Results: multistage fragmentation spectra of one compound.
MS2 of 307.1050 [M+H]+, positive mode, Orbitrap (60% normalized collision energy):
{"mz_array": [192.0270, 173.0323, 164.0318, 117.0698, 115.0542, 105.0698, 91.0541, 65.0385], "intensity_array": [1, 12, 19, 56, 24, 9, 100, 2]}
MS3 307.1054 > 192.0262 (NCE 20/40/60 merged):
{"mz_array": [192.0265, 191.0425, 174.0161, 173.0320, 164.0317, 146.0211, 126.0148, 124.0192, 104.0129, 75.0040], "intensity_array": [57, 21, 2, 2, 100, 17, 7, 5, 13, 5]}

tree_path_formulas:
C16H14F3N2O+ -(C6H10FN)-> C10H4F2NO+
1. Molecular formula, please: C16H13F3N2O
2. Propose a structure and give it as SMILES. FC(F)(F)c1ccc(C2=NC(Cc3ccccc3)CO2)nc1
